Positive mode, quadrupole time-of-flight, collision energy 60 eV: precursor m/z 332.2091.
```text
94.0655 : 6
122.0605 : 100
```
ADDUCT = [M+H]+
CANDIDATE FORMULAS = C17H25N5O2 (+3.0 ppm), C12H26ClN9 (+5.6 ppm), C12H25F4N5O (+6.9 ppm); 16 CHNOPSFCl formulas within 10 ppm
FORMULA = C17H25N5O2
PRECURSOR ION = C17H26N5O2+
FRAGMENTS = 122.0605 C7H8NO+, 94.0655 C6H8N+
SMILES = n1(C)ccc(C(=O)NCC2CC(c3nnc(CC)[nH]3)CC2O)c1C
